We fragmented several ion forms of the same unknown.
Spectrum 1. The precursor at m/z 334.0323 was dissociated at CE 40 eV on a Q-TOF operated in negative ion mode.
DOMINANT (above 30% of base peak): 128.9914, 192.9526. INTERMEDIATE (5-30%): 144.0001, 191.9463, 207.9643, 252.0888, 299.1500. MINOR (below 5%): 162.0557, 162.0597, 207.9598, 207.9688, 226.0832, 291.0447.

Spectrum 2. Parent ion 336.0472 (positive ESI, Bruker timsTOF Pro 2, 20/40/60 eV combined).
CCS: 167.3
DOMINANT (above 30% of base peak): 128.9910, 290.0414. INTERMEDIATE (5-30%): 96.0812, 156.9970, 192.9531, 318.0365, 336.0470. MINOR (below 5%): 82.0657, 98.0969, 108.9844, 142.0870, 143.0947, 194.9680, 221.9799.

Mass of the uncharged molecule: 335.0396 from 334.0323 as [M-H]-, 335.0399 from 336.0472 as [M+H]+.
1. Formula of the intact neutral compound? C13H15ClFNO4S
2. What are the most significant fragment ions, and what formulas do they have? from the [M+H]+ precursor, 318.0365 C13H14ClFNO3S+, 290.0414 C12H14ClFNO2S+, 192.9531 C6H3ClFO2S+, 128.9910 C6H3ClF+, 96.0812 C6H10N+
3. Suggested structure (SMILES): CC1CN(S(=O)(=O)c2cc(F)cc(Cl)c2)CCC1C(=O)O
